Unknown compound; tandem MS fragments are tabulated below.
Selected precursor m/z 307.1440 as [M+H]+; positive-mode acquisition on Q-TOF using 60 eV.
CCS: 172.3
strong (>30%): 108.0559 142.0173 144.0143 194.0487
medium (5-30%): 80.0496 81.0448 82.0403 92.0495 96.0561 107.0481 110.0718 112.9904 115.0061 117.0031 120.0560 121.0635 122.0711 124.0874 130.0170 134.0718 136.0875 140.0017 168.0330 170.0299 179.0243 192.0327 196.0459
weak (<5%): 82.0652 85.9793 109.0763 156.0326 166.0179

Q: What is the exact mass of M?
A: 306.1360
Q: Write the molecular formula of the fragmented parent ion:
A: C14H20ClN6+
Q: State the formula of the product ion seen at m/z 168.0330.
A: C7H7ClN3+
Q: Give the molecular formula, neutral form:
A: C14H19ClN6
Q: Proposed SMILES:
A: CC(C)n1cnnc1C1CCN(c2ncc(Cl)cn2)CC1
